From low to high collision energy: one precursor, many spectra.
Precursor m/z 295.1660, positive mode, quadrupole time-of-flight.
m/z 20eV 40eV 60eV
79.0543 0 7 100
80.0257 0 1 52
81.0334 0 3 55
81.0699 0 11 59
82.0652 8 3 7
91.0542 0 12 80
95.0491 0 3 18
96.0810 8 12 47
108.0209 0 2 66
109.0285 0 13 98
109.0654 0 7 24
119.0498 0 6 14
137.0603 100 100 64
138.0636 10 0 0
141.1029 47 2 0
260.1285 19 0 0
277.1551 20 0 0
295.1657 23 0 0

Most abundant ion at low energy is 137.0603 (C8H9O2+); at high energy it is 79.0543 (C6H7+).
- What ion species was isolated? [M+H]+
- What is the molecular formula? C15H22N2O4
- Any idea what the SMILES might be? C1N(C(=O)c2ccoc2CCC)CCCC1(O)CC(N)=O
